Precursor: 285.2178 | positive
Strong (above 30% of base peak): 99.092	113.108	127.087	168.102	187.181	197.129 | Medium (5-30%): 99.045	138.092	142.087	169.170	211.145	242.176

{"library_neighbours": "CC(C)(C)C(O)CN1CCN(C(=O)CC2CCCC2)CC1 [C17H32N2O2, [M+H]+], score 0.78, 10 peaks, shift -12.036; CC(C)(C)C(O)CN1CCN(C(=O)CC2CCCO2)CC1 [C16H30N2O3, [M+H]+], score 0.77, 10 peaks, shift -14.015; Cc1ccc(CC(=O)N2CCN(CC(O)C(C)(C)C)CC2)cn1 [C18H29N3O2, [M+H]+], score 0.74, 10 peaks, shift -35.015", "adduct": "[M+H]+", "formula": "C15H28N2O3", "fragments": "187.181 C10H23N2O+, 168.102 C9H14NO2+, 127.087 C6H11N2O+, 113.108 C6H13N2+, 99.092 C5H11N2+", "groups": "amide, alcohol, tertiary amine, piperazine", "smiles": "CC(C)(C)C(O)CN1CCN(C(=O)C2CCOC2)CC1", "instrument": "Bruker timsTOF Pro 2", "collision_energy": "40 eV", "ccs": "177.4"}
